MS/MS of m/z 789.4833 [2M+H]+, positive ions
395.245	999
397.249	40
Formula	C23H30N4O2
Fragments	395.245 C23H31N4O2+
Instrument	Bruker timsTOF Pro 2
Collision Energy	20 eV
Ccs	287.0
